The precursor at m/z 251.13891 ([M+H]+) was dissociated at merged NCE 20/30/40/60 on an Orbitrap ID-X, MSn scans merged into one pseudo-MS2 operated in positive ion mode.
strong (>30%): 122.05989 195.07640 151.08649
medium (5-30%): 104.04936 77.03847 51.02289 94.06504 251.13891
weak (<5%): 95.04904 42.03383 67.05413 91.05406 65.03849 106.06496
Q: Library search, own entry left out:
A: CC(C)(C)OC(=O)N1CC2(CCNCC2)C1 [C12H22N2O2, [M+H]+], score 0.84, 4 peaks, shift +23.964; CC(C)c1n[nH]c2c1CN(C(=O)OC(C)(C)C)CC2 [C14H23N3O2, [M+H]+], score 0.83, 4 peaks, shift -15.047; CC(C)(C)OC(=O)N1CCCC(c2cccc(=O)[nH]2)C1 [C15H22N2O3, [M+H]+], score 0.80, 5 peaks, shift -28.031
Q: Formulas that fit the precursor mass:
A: C11H20F2N2S (+0.4 ppm), C13H18N2O3 (-0.4 ppm), C8H19ClN6O (+3.0 ppm), C7H19N6O2P (+3.7 ppm)
Q: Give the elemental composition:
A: C13H18N2O3
Q: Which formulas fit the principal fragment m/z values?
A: 195.07640 C9H11N2O3+, 151.08649 C8H11N2O+, 122.05989 C7H8NO+
Q: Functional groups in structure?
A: carbamate; pyridine
Q: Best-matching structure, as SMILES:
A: O=C(OC(C)(C)C)N1CCc2[nH]c(=O)ccc2C1
Q: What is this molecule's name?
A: tert-Butyl 2-oxo-1,2,7,8-tetrahydro-1,6-naphthyridine-6(5H)-carboxylate
